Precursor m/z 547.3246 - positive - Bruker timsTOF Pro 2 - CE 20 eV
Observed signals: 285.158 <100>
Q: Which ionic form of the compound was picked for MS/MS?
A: [2M+Na]+
Q: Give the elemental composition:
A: C15H22N2O2
Q: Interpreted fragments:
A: 285.158 C15H22N2NaO2+
Q: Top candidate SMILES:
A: CC1(C)CN(C(=O)CC(N)c2ccccc2)CCO1
